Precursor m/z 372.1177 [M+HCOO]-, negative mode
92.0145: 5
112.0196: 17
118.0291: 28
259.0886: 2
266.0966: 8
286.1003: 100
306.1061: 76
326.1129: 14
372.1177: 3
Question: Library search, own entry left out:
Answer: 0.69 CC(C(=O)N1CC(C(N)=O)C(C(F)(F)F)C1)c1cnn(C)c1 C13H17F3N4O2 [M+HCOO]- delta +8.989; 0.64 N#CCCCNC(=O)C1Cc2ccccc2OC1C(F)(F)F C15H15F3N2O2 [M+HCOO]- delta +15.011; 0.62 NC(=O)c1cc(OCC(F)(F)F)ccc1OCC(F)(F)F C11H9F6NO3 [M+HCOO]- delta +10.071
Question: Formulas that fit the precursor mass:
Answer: C15H16F3N3O2 (+0.1 ppm), C11H22ClN3O6 (-0.7 ppm), C7H17F4N5O5 (+8.9 ppm), C10H23ClN5O3P (-9.8 ppm); 51 CHNOPSFCl formulas within 10 ppm
Question: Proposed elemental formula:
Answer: C15H16F3N3O2
Question: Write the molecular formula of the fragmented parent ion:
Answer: C16H17F3N3O4-
Question: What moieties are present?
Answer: amide; tertiary amine; nitrile; benzene ring; pyrrolidine; trifluoromethyl
Question: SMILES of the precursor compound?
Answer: N#Cc1cccc(OCCN2CC(C(N)=O)C(C(F)(F)F)C2)c1
Question: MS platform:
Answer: Bruker timsTOF Pro 2
Question: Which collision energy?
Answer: 20 eV
Question: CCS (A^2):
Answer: 181.3
